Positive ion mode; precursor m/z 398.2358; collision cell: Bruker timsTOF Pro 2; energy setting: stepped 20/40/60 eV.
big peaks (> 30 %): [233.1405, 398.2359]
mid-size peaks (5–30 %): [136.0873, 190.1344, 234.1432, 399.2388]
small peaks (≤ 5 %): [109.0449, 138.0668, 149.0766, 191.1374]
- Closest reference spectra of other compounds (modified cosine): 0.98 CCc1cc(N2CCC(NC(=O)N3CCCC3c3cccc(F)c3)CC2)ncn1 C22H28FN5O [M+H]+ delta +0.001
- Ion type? [M+H]+
- Neutral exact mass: 397.2278
- So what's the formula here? C22H28FN5O
- Identify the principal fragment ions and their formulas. 233.1405 C12H17N4O+; 190.1344 C11H16N3+; 149.0766 C10H10F+; 136.0873 C7H10N3+
- Structure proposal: Cc1cc(N2CCC(NC(=O)N3CCCC3c3cccc(F)c3)CC2)nc(C)n1
- Exam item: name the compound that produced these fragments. N-[1-(2,6-dimethylpyrimidin-4-yl)piperidin-4-yl]-2-(3-fluorophenyl)pyrrolidine-1-carboxamide
